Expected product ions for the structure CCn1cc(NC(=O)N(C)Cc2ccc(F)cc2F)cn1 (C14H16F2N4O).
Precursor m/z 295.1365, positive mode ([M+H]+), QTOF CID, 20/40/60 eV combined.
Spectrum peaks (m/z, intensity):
82.042 | 30; 110.036 | 370 "C4H4N3O+"; 127.036 | 328 "C7H5F2+"; 138.067 | 1000 "C6H8N3O+"; 158.078 | 80 "C8H10F2N+"; 295.138 | 247 "C14H17F2N4O+"
CCS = 170.9
